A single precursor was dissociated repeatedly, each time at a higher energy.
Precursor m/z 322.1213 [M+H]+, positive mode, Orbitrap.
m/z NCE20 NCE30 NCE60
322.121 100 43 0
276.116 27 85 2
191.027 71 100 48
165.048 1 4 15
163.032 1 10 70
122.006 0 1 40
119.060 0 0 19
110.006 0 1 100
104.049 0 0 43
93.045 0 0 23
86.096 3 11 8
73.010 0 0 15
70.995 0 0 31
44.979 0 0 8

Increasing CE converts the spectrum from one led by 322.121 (C15H20N3O3S+) to one led by 110.006 (C5H4NS+).
- Which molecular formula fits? C15H19N3O3S
- Exam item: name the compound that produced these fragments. EiM08-09945
- Identify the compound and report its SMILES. c1(-n2cccc2)nc(C)c(C(=O)NC(CC(C)C)C(=O)O)s1
